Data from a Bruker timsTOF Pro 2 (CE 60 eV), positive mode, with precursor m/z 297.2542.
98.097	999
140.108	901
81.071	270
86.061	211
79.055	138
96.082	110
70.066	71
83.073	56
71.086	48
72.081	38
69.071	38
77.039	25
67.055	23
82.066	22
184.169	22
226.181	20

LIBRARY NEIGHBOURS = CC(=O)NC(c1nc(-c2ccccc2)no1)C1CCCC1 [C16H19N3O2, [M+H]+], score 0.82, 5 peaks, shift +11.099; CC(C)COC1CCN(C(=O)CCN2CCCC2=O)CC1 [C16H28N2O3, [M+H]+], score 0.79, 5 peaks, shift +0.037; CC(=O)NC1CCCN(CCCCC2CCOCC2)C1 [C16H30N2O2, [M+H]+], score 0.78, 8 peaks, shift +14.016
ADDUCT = [M+H]+
FORMULA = C17H32N2O2
FRAGMENTS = 140.108 C8H14NO+; 98.097 C6H12N+; 81.071 C6H9+
GROUPS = amide, tertiary amine, piperazine
SMILES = C1CC(CCCCN2CCN(C(C)=O)CC2(C)C)CCO1
NAME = 1-{3,3-dimethyl-4-[4-(oxan-4-yl)butyl]piperazin-1-yl}ethan-1-one
